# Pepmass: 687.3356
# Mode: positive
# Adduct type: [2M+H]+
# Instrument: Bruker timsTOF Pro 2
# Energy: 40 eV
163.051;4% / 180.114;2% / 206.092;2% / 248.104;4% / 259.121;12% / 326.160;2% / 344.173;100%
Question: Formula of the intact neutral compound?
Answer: C17H21N5O3
Question: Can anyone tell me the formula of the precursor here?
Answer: C34H43N10O6+
Question: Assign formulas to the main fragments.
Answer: 344.173 C17H22N5O3+; 248.104 C12H14N3O3+; 163.051 C8H7N2O2+
Question: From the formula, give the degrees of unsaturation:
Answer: 10
Question: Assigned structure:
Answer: CNC(=O)c1ccc(C(=O)N2CCOCC2c2c(C)n[nH]c2C)cn1
